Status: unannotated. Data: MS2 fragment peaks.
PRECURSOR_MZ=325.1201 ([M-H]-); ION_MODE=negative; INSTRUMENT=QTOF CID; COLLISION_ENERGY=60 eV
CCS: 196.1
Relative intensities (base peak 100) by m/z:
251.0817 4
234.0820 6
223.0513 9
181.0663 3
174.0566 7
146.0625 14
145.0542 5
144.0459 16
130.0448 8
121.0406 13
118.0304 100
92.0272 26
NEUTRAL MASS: 326.1267
PRECURSOR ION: C18H17N2O4-
FRAGMENTS: 144.0459 C9H6NO-, 118.0304 C7H4NO-, 92.0272 C6H4O-
FORMULA: C18H18N2O4
RDBE: 11
GROUPS: carboxylic acid; amide; benzene ring; pyridine
SMILES: CCOc1ccc(C2(NC(=O)c3ccc(C(=O)O)cn3)CC2)cc1
